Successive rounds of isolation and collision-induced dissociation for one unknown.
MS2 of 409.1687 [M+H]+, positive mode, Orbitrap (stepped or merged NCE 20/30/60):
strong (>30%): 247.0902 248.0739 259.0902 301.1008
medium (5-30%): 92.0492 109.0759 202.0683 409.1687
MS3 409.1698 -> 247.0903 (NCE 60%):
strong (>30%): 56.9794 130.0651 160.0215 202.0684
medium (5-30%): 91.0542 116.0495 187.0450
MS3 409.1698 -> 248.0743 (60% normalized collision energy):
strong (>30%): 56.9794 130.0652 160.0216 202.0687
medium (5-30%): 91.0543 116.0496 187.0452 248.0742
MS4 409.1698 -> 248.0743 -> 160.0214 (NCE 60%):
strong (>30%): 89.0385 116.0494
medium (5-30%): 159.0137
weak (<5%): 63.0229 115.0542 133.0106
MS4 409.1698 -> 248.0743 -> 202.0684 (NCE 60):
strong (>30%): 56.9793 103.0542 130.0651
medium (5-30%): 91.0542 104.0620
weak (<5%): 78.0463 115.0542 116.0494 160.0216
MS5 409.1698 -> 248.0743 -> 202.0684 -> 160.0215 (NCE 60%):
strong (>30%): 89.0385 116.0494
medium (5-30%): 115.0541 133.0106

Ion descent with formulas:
C22H25N4O2S+ -(C9H10N2O)-> C13H15N2OS+
Formula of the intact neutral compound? C22H24N4O2S
Output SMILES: CC(C)c1ccc(-c2nc(C(=O)NCCC(=O)NCc3cccnc3)cs2)cc1
